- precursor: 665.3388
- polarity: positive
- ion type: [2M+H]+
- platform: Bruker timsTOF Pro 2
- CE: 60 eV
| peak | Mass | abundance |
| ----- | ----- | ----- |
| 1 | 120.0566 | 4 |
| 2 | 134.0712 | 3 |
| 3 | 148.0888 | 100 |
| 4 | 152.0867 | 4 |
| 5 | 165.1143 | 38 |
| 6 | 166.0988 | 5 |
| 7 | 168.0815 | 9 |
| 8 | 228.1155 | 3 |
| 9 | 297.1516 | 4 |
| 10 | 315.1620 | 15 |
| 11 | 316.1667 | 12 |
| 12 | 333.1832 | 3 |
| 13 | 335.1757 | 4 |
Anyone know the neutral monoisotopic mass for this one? 332.1649
MolecularFormula: C17H21FN4O2
Formula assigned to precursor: C34H43F2N8O4+
Key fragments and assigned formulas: 315.1620 C17H20FN4O+; 168.0815 C9H11FNO+; 152.0867 C9H11FN+
Candidate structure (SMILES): Cc1ccc(F)c(CC(=O)NCC2CC(c3nnc[nH]3)CC2O)c1
Name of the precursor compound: 2-(2-fluoro-5-methylphenyl)-N-{[(1R,2R)-2-hydroxy-4-(4H-1,2,4-triazol-3-yl)cyclopentyl]methyl}acetamide
